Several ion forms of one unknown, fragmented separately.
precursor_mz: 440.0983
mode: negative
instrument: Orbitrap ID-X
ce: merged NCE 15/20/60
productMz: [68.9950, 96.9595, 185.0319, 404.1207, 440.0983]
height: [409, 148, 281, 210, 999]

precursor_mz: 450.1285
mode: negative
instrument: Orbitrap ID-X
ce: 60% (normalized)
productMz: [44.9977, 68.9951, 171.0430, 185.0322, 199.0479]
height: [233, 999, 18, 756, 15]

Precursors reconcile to 405.1289 from 440.0983 as [M+Cl]-; 405.1303 from 450.1285 as [M+HCOO]-.
{"formula": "C20H18F3N3O3", "fragments": "from the [M+Cl]- precursor, 404.1207 C20H17F3N3O3-", "name": "N-[(3,4-DIHYDRO-2H-1,5-BENZODIOXEPIN-7-YL)METHYL]-2-[2-(TRIFLUOROMETHYL)-1H-1,3-BENZODIAZOL-1-YL]ACETAMIDE", "smiles": "O=C(Cn1c(C(F)(F)F)nc2ccccc21)NCc1ccc2c(c1)OCCCO2"}
